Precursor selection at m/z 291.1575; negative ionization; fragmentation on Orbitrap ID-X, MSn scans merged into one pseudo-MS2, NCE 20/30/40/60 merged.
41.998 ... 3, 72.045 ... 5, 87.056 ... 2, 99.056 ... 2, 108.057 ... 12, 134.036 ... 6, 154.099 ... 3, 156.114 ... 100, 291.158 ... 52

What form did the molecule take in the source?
[M-H]-
What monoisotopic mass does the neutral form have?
292.1648
Candidate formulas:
C13H20N6O2 (0.0 ppm), C13H28N2OS2 (+1.6 ppm), C8H21ClN10 (+2.9 ppm), C10H21FN6O3 (-3.9 ppm), C18H25FS (-4.5 ppm); 9 CHNOPSFCl formulas within 5 ppm
Predicted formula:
C13H20N6O2
Product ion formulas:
156.114 C7H14N3O-; 154.099 C7H12N3O-; 134.036 C6H4N3O-; 108.057 C5H6N3-; 72.045 C3H6NO-
Elucidated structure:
CNC(=O)CN1CCN(C(=O)Nc2ccnnc2C)CC1
